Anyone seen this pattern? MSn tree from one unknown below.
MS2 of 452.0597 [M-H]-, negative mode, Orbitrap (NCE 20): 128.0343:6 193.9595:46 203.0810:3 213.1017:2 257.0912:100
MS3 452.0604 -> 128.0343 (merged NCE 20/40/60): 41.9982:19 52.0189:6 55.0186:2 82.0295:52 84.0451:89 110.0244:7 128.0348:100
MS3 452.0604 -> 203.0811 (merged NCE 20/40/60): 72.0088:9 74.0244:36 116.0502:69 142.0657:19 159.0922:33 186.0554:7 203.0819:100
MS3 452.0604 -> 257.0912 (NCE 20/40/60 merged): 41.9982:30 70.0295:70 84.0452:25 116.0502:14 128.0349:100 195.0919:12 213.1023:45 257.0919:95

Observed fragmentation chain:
C22H19BrN3O3- -(C11H8BrNO)-> C11H11N2O2-
C22H19BrN3O3- -(C8H6BrN)-> C14H13N2O3-
Formula: C22H20BrN3O3
Smiles: O=C(CCn1ccc2ccc(Br)cc21)NC(Cc1c[nH]c2ccccc12)C(=O)O
